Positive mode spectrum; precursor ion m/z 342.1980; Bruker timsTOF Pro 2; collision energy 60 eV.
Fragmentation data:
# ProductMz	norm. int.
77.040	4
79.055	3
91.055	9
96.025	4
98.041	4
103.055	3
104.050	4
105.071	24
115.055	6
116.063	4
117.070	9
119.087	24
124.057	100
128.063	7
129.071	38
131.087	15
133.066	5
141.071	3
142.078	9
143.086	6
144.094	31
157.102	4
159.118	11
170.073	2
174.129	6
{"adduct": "[M+H]+", "neutral_mass": "341.1903", "precursor_ion": "C20H25FN3O+", "fragments": "157.102 C12H13+; 143.086 C11H11+; 124.057 C7H7FN+; 115.055 C9H7+; 98.041 C5H5FN+; 96.025 C5H3FN+", "formula": "C20H24FN3O", "smiles": "Cc1cccc(C)c1C1CCCN1C(=O)NC(C)c1ncccc1F"}
